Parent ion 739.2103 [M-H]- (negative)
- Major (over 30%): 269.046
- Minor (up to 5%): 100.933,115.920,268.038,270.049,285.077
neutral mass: 740.2164
formula: C33H40O19
class: Phenylpropanoids and polyketides / Flavonoids
smiles: CC1OC(OC2C(Oc3cc(O)c4c(=O)cc(-c5ccc(O)cc5)oc4c3)OC(COC3OC(CO)C(O)C(O)C3O)C(O)C2O)C(O)C(O)C1O
name: Apigenin-7-O-(2G-rhamnosyl)gentiobioside
instrument: Orbitrap ID-X
collision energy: NCE 60
